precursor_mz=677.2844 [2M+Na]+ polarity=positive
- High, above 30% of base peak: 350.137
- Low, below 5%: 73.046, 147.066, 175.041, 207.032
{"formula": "C19H21NO4", "precursor_ion": "C38H42N2NaO8+", "fragments": "350.137 C19H21NNaO4+", "smiles": "COc1ccc2occ(C(=O)N3CC4CC5CC4C3C5OC)c2c1", "instrument": "Bruker timsTOF Pro 2", "collision_energy": "60 eV", "ccs": "249.3"}
